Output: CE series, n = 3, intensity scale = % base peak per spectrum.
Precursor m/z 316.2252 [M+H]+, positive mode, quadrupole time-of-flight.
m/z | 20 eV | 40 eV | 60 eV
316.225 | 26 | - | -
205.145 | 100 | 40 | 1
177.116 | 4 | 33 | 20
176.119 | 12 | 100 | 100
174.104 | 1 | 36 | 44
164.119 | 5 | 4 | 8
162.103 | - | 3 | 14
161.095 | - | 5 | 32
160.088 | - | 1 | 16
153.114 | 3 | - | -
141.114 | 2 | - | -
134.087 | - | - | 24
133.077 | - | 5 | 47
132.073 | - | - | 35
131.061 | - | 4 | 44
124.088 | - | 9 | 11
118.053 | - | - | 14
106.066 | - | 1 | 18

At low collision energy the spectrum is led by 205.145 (C11H17N4+); at high energy, 176.119 (C10H14N3+) takes over.
Give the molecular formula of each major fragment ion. 205.145 C11H17N4+, 177.116 C9H13N4+, 176.119 C10H14N3+, 174.104 C10H12N3+, 162.103 C9H12N3+, 161.095 C9H11N3+, 160.088 C9H10N3+, 134.087 C8H10N2+
Formula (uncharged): C16H25N7
Structure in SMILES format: CCn1c(C)nnc1CN1CCCC1c1ccc(N(C)C)nn1
